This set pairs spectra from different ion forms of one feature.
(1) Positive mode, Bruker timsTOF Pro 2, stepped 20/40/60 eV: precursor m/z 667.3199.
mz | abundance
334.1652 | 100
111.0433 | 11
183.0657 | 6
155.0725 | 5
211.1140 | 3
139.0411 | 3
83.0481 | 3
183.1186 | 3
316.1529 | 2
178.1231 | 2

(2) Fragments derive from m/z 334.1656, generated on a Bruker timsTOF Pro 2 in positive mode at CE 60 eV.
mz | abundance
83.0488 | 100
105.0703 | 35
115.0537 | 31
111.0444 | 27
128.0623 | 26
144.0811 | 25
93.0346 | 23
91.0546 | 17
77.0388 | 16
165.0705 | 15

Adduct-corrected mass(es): 333.1563 from 667.3199 as [2M+H]+; 333.1583 from 334.1656 as [M+H]+.
{"formula": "C18H23NO5", "fragments": "from the [M+H]+ precursor, 128.0623 C10H8+; 115.0537 C9H7+; 111.0444 C6H7O2+; 105.0703 C8H9+; 83.0488 C5H7O+", "smiles": "Cc1ccccc1C1CN(C(=O)C2=CC(O)C(O)C(O)C2)CCO1"}
